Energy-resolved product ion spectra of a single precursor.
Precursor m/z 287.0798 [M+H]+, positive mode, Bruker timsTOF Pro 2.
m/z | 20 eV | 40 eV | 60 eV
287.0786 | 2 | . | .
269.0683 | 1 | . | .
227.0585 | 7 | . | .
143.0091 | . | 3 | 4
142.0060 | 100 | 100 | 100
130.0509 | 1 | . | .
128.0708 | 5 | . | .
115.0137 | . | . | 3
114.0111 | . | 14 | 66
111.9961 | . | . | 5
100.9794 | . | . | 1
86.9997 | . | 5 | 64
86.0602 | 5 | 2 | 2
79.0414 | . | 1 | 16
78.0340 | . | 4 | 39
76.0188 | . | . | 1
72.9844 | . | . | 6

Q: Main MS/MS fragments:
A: 142.0060 C6H5ClNO+, 114.0111 C5H5ClN+, 79.0414 C5H5N+, 78.0340 C5H4N+
Q: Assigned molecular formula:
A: C12H15ClN2O4
Q: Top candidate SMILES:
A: Cn1cc(Cl)cc1C(=O)N1CCOCC1CC(=O)O
